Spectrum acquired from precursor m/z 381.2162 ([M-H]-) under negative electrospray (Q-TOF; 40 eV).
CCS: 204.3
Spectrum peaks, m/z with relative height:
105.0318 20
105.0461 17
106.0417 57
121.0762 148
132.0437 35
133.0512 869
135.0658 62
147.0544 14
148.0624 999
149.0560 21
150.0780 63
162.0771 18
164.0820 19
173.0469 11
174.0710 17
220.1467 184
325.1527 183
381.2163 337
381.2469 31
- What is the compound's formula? C19H26N8O
- Elucidated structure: Cc1nnc2ccc(NCC3CC(=O)N(C(C)(C)C)C3c3cnn(C)c3)nn12
